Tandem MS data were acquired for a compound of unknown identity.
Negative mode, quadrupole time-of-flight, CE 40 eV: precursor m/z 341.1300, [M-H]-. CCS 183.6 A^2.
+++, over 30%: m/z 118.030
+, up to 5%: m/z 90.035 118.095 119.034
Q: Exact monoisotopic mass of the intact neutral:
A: 342.1368
Q: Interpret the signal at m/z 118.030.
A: C7H4NO-
Q: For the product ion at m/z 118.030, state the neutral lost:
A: C15H13NO
Q: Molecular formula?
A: C22H18N2O2
Q: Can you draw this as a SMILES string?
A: c1(C#N)ccccc1OCC(=O)Nc1ccccc1Cc1ccccc1
